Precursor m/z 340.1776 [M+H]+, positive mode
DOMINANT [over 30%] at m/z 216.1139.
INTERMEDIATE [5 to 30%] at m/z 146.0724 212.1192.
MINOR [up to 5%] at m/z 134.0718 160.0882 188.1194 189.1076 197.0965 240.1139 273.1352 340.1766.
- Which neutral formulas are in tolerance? C10H23ClFN9O (+1.5 ppm), C18H21N5O2 (+2.4 ppm), C15H25N5O2S (-7.6 ppm), C11H26N5O5P (+9.3 ppm); 33 CHNOPSFCl formulas within 10 ppm
- Molecular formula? C18H21N5O2
- Parent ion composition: C18H22N5O2+
- MS2 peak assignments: 216.1139 C12H14N3O+; 212.1192 C13H14N3+; 146.0724 C8H8N3+
- Structure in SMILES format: Cc1cc(N2CCCC(O)(Cc3nc(C4CC4)no3)C2)c(C#N)cn1
- Instrument: Bruker timsTOF Pro 2
- Collision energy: 40 eV
- Collision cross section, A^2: 184.3
